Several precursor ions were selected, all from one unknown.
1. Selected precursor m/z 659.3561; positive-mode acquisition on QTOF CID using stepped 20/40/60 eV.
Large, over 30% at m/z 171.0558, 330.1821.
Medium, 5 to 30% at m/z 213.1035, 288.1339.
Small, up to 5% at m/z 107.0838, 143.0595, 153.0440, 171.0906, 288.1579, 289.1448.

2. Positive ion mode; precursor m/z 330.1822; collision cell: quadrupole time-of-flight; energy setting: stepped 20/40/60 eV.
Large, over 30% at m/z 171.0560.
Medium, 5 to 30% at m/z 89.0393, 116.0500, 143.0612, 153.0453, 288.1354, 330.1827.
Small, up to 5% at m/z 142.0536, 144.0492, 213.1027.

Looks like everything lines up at 329.1744 from 659.3561 as [2M+H]+; 329.1749 from 330.1822 as [M+H]+ neutral.
formula	C18H23N3O3
fragments	from the [M+H]+ precursor, 171.0560 C10H7N2O+, 153.0453 C10H5N2+, 143.0612 C9H7N2+, 116.0500 C8H6N+, 89.0393 C7H5+
smiles	CC(C)OCC1CN(C(=O)c2ccccc2-c2cn[nH]c2)CCO1
